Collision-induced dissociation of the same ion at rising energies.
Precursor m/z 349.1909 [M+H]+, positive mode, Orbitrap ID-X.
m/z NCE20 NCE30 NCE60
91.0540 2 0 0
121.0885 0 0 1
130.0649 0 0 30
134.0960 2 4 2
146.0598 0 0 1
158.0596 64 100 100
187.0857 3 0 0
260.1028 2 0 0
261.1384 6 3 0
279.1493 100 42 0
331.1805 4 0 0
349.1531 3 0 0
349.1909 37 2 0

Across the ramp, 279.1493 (C18H19N2O+) is the base peak at the low end and 158.0596 (C10H8NO+) at the high end.
fragments: 279.1493 C18H19N2O+, 158.0596 C10H8NO+, 130.0649 C9H8N+
formula: C22H24N2O2
smiles: CCCC(=O)N(Cc1cc2ccccc2[nH]c1=O)c1ccc(C)c(C)c1
